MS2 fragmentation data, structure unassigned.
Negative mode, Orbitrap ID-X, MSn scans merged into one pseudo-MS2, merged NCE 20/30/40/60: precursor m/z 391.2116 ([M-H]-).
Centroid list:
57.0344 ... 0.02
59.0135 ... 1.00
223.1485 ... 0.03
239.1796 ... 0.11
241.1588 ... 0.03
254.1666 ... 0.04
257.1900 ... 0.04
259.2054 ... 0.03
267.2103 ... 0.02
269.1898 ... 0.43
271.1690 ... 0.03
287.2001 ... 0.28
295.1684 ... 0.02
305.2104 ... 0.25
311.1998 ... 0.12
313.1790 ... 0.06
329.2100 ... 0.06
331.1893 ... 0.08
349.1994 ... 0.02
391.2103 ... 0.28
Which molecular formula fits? C22H32O6. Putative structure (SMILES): OC(=O)C=C(CCC1C(C=O)=CC(O)C2C(C)(C)CCCC12C)COC(C)=O. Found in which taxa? Acritopappus confertus.
